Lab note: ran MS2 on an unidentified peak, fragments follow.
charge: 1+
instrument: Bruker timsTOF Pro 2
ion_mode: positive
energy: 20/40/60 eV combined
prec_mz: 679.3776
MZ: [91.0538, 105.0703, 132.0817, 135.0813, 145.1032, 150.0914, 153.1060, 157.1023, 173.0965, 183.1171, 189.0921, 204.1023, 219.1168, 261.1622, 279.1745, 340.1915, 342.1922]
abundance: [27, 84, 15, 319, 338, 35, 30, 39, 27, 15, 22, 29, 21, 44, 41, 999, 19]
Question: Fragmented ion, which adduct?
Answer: [2M+H]+
Question: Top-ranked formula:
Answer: C21H25NO3
Question: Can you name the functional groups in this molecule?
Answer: amide; alcohol; benzene ring
Question: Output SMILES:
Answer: c1cc(CCO)ccc1CNC(=O)C1CCCOC1c1ccccc1
